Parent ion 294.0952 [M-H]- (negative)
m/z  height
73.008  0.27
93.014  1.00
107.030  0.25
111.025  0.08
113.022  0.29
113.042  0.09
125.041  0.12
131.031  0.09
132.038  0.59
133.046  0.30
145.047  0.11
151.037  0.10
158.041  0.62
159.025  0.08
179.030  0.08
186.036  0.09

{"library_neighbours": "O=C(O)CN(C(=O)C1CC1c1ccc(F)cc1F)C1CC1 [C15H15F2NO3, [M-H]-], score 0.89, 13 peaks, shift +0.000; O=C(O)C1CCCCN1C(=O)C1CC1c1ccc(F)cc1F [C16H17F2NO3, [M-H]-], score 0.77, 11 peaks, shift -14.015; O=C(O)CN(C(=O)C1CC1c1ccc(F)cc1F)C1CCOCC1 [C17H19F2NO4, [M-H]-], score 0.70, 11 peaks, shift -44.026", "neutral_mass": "295.1020", "formula": "C15H15F2NO3", "smiles": "O=C(O)CN(C(=O)C1CC1c1cc(F)ccc1F)C1CC1", "instrument": "Bruker timsTOF Pro 2", "collision_energy": "60 eV", "ccs": "167.3"}
